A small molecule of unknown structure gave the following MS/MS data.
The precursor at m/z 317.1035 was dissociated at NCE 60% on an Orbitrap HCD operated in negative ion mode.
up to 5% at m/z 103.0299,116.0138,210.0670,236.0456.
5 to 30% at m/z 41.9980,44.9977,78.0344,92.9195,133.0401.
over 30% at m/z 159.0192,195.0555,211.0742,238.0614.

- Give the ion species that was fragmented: [M-H]-
- Give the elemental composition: C18H14N4O2
- Candidate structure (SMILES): O=C(Nc1ccccc1NC(=O)c1cccnc1)c1cccnc1
- Name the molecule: N,N'-(1,2-phenylene)dinicotinamide
